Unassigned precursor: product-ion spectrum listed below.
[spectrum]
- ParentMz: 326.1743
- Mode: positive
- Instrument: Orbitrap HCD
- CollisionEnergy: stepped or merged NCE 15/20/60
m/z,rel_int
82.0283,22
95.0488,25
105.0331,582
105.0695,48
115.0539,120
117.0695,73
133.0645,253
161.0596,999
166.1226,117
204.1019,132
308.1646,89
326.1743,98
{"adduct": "[M+H]+", "formula": "C20H23NO3", "smiles": "Cc1cccc(C)c1OCCNC(=O)CCC(=O)c1ccccc1"}
